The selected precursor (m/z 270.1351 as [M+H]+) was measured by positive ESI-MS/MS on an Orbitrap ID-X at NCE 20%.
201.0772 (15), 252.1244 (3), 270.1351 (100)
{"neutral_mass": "269.1277", "candidate_formulas": "C6H17ClFN9 (-0.5 ppm), C14H15N5O (+0.6 ppm), C10H20FNO6 (+1.3 ppm), C11H24FNOS2 (-1.9 ppm), C11H16FN5O2 (-3.6 ppm); 6 CHNOPSFCl formulas within 5 ppm", "formula": "C14H15N5O", "smiles": "Cc1nc(NC(=O)C(C)(C)C#N)nn1-c1ccccc1"}
